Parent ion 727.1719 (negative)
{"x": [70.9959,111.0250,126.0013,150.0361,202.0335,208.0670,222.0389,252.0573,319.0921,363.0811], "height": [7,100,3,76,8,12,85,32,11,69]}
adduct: [2M-H]-
neutral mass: 364.0893
formula: C17H17FN2O4S
smiles: Cc1nc(COc2ccc(F)cc2)sc1C(=O)N1CCC(C(=O)O)C1
instrument: Bruker timsTOF Pro 2
collision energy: 60 eV
ccs: 255.3
